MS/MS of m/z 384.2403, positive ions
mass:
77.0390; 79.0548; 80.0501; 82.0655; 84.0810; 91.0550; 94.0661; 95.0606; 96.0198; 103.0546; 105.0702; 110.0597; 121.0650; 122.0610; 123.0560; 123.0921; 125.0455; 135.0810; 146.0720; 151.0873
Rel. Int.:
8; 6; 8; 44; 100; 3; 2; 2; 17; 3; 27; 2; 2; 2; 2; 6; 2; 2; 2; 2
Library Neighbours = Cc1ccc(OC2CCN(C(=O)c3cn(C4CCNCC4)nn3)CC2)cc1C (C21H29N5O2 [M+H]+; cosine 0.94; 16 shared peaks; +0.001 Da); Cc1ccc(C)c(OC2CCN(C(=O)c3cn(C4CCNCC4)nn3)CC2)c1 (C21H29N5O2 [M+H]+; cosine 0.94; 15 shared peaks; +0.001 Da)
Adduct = [M+H]+
Neutral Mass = 383.2321
Formula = C21H29N5O2
Precursor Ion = C21H30N5O2+
Fragments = 105.0702 C8H9+; 103.0546 C8H7+; 96.0198 C3H2N3O+; 84.0810 C5H10N+; 82.0655 C5H8N+; 80.0501 C5H6N+; 79.0548 C6H7+; 77.0390 C6H5+
Smiles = C1CN(C(=O)c2cn(C3CCNCC3)nn2)CCC1Oc1c(C)cccc1C
Instrument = Bruker timsTOF Pro 2
Collision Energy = 60 eV
Ccs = 201.1
